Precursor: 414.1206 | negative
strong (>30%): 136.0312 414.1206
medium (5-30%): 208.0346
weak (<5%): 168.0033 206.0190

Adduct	[M-H]-
Formula	C20H19F2N5OS
Fragments	208.0346 C9H7FN3S-
Name	5-FLUORO-N-{5-[4-(4-FLUOROPHENYL)PIPERAZINE-1-CARBONYL]-4-METHYL-1,3-THIAZOL-2-YL}PYRIDIN-2-AMINE
Smiles	Cc1nc(Nc2ccc(F)cn2)sc1C(=O)N1CCN(c2ccc(F)cc2)CC1
Instrument	Orbitrap ID-X
Collision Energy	NCE 20/60 merged
